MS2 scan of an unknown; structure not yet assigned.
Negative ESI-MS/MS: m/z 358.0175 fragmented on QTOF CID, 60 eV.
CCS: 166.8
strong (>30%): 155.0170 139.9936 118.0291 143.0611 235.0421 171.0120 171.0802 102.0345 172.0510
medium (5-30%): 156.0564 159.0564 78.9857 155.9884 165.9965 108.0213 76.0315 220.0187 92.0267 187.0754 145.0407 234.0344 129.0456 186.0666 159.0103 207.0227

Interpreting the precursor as [M-H]- gives M = 358.0175 + 1.0073, i.e. 359.0248 Da.
10 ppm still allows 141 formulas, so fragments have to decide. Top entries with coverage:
C12H13N3O6S2 +0.6 ppm, 100%
C15H10ClN5O2S +1.1 ppm, 100%
C14H10N5O3PS +1.6 ppm, 100%
Result: C12H13N3O6S2 (+0.6 ppm, RDBE 8). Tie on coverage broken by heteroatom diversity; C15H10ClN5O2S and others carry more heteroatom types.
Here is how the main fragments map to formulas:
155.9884 C4H2N3O2S-, loss of C8H10O4S
155.0170 C7H7O2S-, loss of C5H5N3O4S
139.9936 C4H2N3OS-, loss of C8H10O5S
108.0213 C4H2N3O-, loss of C8H10O5S2
78.9857 CH3O2S-, loss of C11H9N3O4S
Answer: C12H13N3O6S2, Cn1ncc(NS(=O)(=O)c2ccc(S(C)(=O)=O)cc2)c1C(=O)O
